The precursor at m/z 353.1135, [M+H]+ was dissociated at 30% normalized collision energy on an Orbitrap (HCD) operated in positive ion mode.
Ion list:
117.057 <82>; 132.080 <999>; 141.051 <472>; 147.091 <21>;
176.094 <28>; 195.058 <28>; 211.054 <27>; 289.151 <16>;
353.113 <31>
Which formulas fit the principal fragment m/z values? 141.051 C8H7F2+, 132.080 C9H10N+, 117.057 C8H7N+
Interpret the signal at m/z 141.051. C8H7F2+
Which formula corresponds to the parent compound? C17H18F2N2O2S
Which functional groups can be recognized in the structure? sulfonamide, benzene ring, pyridine
Which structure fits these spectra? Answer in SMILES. O=S(=O)(Cc1ccc(C(F)F)cc1)NCC1(c2ccccn2)CC1
